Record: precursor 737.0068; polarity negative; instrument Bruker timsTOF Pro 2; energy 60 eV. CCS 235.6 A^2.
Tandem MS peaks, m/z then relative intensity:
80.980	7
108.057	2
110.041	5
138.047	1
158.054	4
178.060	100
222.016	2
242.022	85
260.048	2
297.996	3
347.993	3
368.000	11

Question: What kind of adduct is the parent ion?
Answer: [2M-H]-
Question: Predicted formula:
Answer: C11H10F3N3O4S2
Question: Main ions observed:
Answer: 347.993 C11H8F2N3O4S2-; 178.060 C6H7F3N3-; 80.980 C4HS-
Question: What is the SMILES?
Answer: Cc1cc(NS(=O)(=O)c2cc(C(=O)O)cs2)nn1CC(F)(F)F
